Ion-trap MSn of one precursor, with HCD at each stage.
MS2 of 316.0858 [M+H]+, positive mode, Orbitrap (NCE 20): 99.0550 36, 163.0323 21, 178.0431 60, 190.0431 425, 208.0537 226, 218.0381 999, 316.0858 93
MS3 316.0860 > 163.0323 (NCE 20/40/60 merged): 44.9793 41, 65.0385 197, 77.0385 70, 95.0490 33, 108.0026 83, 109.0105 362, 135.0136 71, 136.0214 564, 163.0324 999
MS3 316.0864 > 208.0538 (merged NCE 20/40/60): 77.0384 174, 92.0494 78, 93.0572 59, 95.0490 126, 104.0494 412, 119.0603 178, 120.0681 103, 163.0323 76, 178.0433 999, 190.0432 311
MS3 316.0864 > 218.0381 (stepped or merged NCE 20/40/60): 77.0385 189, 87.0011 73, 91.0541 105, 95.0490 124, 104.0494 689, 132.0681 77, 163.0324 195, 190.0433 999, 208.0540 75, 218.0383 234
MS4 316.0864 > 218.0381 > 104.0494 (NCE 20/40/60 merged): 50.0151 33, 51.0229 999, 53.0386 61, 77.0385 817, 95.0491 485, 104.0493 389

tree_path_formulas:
C14H14N5O2S+ -(C4H6N2O)-> C10H8N3OS+
{"formula": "C14H13N5O2S", "name": "N-(5-methyl-3-isoxazolyl)-2-[(1-phenyl-1H-1,2,4-triazol-5-yl)sulfanyl]acetamide", "smiles": "Cc1cc(NC(=O)CSc2ncnn2-c2ccccc2)no1"}
